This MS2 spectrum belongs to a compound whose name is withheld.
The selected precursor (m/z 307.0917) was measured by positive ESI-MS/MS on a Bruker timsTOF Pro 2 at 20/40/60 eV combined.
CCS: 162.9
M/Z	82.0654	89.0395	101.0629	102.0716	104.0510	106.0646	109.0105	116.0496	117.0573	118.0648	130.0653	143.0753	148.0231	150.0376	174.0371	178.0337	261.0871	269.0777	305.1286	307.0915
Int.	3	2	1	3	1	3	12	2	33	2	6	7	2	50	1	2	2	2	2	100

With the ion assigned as [M+H-H2O]+, the free molecule has mass 307.0917 + 17.0033 = 324.0950.
Mass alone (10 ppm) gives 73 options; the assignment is C15H17FN2O3S, error +1.8 ppm, RDBE 8.
Working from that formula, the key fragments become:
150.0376 C8H8NS+, loss of C7H8FNO2
130.0653 C9H8N+, loss of C6H8FNO2S
117.0573 C8H7N+, loss of C7H9FNO2S
109.0105 C6H5S+, loss of C9H11FN2O2
102.0716 C5H9FN+, loss of C10H7NO2S
82.0654 C5H8N+, loss of C10H8FNO2S
Fragment-to-structure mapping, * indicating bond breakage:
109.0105 *Sc1ccccc1*
102.0716 *CC1CC(F)CN1*
Note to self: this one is O=C1CSc2ccccc2N1CC(=O)N1CC(F)CC1CO, C15H17FN2O3S.
